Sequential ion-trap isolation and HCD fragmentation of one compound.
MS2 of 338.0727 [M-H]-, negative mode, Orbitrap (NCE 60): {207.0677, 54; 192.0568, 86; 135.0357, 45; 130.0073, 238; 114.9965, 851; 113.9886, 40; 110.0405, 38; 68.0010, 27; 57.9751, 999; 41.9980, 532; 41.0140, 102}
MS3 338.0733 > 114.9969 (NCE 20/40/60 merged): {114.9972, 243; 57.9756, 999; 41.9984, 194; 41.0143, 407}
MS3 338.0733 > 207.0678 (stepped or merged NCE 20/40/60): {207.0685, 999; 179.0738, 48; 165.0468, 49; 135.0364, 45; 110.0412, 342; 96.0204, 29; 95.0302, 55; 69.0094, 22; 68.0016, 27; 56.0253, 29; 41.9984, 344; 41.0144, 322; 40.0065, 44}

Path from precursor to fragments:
C13H13FN5O3S- -(C10H10FN3O2)-> C3H3N2OS-
Question: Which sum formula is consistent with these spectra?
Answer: C13H14FN5O3S
Question: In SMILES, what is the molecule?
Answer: CNC(=O)NC(=O)CSc1nnc(CNc2ccc(F)cc2)o1
